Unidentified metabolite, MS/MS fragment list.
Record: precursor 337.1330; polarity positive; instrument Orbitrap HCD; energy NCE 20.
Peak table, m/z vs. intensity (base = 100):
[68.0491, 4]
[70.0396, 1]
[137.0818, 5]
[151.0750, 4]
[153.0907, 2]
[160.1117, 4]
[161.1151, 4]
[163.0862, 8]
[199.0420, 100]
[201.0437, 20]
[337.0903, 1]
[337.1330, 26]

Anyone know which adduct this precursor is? [M+H]+
What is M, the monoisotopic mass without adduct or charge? 336.1256
Formula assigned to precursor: C15H21N4O3S+
Write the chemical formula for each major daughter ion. 201.0437 C6H9N4O2S+; 199.0420 C9H11O3S+; 137.0818 C6H9N4+; 68.0491 C4H6N+
Lost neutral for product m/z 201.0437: C9H12O
Formula: C15H20N4O3S
Substructures: sulfonamide; benzene ring; pyrrolidine
What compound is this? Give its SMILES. CCOc1ccc(S(=O)(=O)N2CCC(n3nccn3)C2)cc1C
